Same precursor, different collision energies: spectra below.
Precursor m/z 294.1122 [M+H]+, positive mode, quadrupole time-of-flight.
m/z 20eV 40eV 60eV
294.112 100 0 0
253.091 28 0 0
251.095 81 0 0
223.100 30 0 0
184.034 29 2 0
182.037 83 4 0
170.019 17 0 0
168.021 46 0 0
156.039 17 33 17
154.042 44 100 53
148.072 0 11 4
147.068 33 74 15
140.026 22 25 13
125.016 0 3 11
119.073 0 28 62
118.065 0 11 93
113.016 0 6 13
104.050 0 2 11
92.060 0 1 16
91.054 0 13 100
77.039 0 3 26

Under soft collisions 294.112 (C13H17ClN5O+) leads; under hard collisions 91.054 (C7H7+) leads.
{"fragments": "182.037 C9H9ClNO+, 168.021 C8H7ClNO+, 154.042 C8H9ClN+, 140.026 C7H7ClN+, 125.016 C7H6Cl+, 119.073 C8H9N+, 118.065 C8H8N+, 113.016 C6H6Cl+", "formula": "C13H16ClN5O", "smiles": "Cc1ccc(NC(=O)Cn2nnnc2C(C)C)c(Cl)c1"}
